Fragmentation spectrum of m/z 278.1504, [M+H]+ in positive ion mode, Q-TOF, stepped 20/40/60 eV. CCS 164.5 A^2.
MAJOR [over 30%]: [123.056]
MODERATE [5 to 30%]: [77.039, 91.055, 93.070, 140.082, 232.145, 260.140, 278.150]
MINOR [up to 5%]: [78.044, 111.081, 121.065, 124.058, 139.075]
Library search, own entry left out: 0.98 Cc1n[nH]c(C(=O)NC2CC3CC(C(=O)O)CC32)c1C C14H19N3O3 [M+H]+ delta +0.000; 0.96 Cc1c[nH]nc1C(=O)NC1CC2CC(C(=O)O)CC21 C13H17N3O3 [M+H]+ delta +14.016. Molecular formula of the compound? C14H19N3O3. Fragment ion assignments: 140.082 C6H10N3O+, 123.056 C6H7N2O+, 93.070 C7H9+. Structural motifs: carboxylic acid; amide; pyrazole. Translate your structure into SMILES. Cc1cn(C)nc1C(=O)NC1CC2CC(C(=O)O)CC21.
